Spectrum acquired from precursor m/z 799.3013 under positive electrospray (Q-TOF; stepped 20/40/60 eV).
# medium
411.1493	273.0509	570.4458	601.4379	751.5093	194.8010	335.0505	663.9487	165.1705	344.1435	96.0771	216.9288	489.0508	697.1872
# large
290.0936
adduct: [2M+Na]+
formula: C21H25ClN2O3
name: N-{1-[2-(3-chlorophenyl)-2-methylpropanoyl]piperidin-4-yl}-2-methylfuran-3-carboxamide
smiles: Cc1occc1C(=O)NC1CCN(C(=O)C(C)(C)c2cccc(Cl)c2)CC1
